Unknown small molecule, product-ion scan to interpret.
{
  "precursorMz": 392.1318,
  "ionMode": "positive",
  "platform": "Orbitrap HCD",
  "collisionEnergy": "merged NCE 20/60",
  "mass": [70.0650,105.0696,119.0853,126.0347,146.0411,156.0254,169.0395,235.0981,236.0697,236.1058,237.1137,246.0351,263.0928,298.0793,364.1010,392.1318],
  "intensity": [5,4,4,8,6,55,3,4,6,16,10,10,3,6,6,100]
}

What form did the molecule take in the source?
[M+H]+
Neutral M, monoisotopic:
391.1245
Precursor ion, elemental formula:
C21H16F2N5O+
Fragmentation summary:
364.1010 C19H12F2N5O+, 237.1137 C14H13N4+, 236.0697 C13H8N4O+, 235.0981 C14H11N4+, 156.0254 C7H4F2NO+
Give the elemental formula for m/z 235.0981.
C14H11N4+
Neutral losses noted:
C2H4 (ethylene) to 364.1010
Composition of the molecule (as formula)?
C21H15F2N5O
What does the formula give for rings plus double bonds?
16
Write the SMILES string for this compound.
Nc1ccc(F)c(C(=O)c2c[nH]c3ncc(-c4cnc(C5CC5)nc4)cc23)c1F
